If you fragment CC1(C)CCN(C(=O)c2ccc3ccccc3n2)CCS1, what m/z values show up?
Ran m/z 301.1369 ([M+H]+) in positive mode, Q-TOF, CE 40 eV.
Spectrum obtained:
+++ >30% at m/z 128.051 [C9H6N+].
++ 5-30% at m/z 155.061 [C10H7N2+], 156.045 [C10H6NO+], 215.064 [C12H11N2S+].
+ <5% at m/z 146.061, 245.075 [C13H13N2OS+].
